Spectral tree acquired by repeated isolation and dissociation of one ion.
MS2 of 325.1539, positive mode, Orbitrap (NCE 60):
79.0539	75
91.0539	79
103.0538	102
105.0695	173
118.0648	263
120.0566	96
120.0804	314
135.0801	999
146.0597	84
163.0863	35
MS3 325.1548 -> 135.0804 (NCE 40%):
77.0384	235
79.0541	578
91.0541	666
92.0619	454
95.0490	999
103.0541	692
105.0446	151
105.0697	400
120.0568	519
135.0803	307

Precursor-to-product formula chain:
C19H21N2O3+ -(C10H10N2O2)-> C9H11O+
Adduct: [M+H]+
Formula: C19H20N2O3
Smiles: COc1cc(CC(=O)Nc2cccc3c2CCNC3=O)ccc1C
